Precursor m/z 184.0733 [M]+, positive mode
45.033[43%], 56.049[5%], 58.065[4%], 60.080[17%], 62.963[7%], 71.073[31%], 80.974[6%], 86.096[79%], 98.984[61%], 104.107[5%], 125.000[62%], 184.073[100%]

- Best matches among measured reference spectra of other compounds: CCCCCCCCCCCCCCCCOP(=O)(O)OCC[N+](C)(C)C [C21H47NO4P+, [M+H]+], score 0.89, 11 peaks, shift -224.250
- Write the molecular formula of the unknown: C5H15NO4P+
- Neutral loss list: C3H9N (trimethylamine) to 125.000, H3O4P (phosphoric acid) to 86.096
- Structural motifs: quaternary ammonium; phosphate
- Known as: phosphocholine
- Structure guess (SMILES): C[N+](C)(C)CCOP(=O)(O)O
- Instrument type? Orbitrap ID-X, MSn scans merged into one pseudo-MS2
- Collision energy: stepped or merged NCE 20/30/40/60
